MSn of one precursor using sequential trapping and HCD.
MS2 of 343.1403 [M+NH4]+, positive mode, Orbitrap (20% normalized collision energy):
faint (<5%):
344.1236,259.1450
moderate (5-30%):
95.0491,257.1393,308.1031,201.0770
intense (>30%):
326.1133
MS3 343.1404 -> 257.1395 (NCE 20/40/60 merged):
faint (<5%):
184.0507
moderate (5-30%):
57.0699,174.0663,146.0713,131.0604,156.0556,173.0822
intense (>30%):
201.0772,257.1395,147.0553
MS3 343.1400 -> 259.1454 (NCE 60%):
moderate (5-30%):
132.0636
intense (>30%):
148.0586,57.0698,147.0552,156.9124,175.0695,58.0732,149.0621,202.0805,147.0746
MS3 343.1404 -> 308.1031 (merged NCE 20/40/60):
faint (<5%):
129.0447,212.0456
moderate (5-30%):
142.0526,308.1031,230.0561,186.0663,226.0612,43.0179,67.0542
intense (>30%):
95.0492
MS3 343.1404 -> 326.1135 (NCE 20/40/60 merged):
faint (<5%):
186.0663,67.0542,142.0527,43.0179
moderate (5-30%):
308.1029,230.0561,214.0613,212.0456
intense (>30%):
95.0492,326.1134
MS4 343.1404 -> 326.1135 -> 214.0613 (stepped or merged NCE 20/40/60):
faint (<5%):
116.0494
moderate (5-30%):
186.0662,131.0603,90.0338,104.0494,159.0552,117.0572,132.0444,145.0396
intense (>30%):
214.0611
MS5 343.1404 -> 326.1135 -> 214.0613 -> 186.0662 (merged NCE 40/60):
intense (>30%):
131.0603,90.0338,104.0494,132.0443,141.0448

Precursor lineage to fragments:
C17H19N4O4+ -(H5NO)-> C17H14N3O3+
C17H19N4O4+ -(H3N)-> C17H16N3O4+ -(C6H8O2)-> C11H8N3O2+ -(CO)-> C10H8N3O+
Which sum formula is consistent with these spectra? C17H15N3O4. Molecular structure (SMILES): Cc1ccc(CC(=O)Nc2cccc(-n3ccc(C(=O)O)n3)c2)o1.
